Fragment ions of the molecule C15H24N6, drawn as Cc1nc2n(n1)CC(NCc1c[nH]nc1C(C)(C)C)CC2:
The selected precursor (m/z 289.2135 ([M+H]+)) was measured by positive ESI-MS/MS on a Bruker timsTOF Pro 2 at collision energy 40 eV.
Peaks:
83.060:36[C4H7N2+] 95.061:169[C5H7N2+] 109.077:23[C6H9N2+] 110.071:122[C5H8N3+] 121.076:22[C7H9N2+] 122.084:581[C7H10N2+] 136.087:263[C7H10N3+] 137.108:999[C8H13N2+] 153.114:279[C7H13N4+]
CCS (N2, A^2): 168.1
